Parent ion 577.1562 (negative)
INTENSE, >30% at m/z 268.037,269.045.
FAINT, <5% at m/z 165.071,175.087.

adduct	[M-H]-
candidate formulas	C34H36Cl2S2 (-0.1 ppm), C27H30O14 (-0.1 ppm), C24H30F3N2O9P (-1.1 ppm), C16H29ClF6N8O4S (+1.7 ppm), C24H31Cl2F3N6OS (+4.4 ppm); 404 CHNOPSFCl formulas within 5 ppm
formula	C27H30O14
smiles	CC1OC(OC2C(Oc3cc(O)c4c(=O)cc(-c5ccc(O)cc5)oc4c3)OC(CO)C(O)C2O)C(O)C(O)C1O
name	Rhoifolin
instrument	Orbitrap ID-X
collision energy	60% (normalized)
